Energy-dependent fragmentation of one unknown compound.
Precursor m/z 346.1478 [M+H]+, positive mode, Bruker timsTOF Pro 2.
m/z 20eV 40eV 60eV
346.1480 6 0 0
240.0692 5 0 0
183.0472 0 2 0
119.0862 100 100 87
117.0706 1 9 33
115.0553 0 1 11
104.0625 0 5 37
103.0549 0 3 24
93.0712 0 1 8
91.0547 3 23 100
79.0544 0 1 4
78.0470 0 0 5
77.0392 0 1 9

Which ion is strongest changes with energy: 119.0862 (C9H11+) at the low end, 91.0547 (C7H7+) at the high end.
FRAGMENTS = 119.0862 C9H11+, 117.0706 C9H9+, 115.0553 C9H7+, 104.0625 C8H8+, 103.0549 C8H7+, 91.0547 C7H7+
FORMULA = C19H23NO3S
SMILES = CCc1ccc(CNC(=O)Cc2cccc(S(=O)(=O)CC)c2)cc1
NAME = 2-[3-(ethanesulfonyl)phenyl]-N-[(4-ethylphenyl)methyl]acetamide
